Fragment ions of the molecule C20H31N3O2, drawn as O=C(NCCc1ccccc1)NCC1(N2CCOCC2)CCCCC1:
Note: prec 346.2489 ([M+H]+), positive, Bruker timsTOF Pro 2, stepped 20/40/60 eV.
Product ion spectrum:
259.1813 100 C16H23N2O+
346.2498 93 C20H32N3O2+
112.1126 66 C7H14N+
95.0861 49 C7H11+
105.0704 24 C8H9+
88.0763 20 C4H10NO+
67.0551 4 C5H7+
225.1602 3 C12H21N2O2+
93.0704 3 C7H9+
122.0974 2 C8H12N+
199.1806 2 C11H23N2O+
Ion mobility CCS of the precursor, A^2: 180.8
